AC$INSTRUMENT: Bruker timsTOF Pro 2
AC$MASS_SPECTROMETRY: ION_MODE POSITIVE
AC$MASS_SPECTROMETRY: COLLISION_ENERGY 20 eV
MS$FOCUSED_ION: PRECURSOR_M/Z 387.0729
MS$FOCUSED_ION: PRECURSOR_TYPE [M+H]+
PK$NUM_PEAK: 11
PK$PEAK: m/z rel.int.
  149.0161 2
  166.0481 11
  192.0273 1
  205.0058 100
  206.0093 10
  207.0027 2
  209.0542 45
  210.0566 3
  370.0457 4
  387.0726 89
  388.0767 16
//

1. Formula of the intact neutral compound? C17H14ClF3N2O3
2. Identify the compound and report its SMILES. NC(=O)C1CN(C(=O)c2ccc(-c3ccccc3Cl)o2)CC1C(F)(F)F
3. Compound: (3S,4S)-1-[5-(2-chlorophenyl)furan-2-carbonyl]-4-(trifluoromethyl)pyrrolidine-3-carboxamide
